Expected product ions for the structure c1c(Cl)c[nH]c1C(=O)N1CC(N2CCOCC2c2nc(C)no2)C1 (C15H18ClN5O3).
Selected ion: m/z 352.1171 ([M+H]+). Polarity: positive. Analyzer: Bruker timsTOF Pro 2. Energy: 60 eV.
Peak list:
ProductMz | I | ion
--- | --- | ---
127.9902 | 1.00 | C5H3ClNO+
127.0056 | 0.04 | C5H4ClN2+
111.0682 | 0.03 | 
100.0765 | 0.03 | C5H10NO+
99.9952 | 0.18 | C4H3ClN+
99.0554 | 0.03 | C4H7N2O+
95.0606 | 0.02 | C5H7N2+
82.0292 | 0.08 | C4H4NO+
72.9840 | 0.03 | 
